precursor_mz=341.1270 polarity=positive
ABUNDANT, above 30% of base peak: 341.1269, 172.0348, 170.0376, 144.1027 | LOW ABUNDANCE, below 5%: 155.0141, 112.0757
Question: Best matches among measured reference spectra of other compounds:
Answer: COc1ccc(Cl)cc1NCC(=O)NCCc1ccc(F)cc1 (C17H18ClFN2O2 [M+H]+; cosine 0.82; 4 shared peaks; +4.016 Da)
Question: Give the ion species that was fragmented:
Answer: [M+H]+
Question: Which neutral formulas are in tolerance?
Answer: C9H21ClN8O2S (+0.2 ppm), C16H21ClN2O4 (+2.2 ppm), C18H12N8 (+3.6 ppm), C12H22F5O3P (-8.7 ppm); 72 CHNOPSFCl formulas within 10 ppm
Question: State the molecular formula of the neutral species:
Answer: C16H21ClN2O4
Question: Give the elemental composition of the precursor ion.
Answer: C16H22ClN2O4+
Question: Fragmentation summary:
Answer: 170.0376 C8H9ClNO+; 144.1027 C7H14NO2+
Question: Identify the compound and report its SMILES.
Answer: COC(=O)C1CCN(C(=O)CNc2cc(Cl)ccc2OC)CC1
Question: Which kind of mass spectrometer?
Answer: Bruker timsTOF Pro 2
Question: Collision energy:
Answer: 20 eV
Question: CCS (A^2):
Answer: 179.8
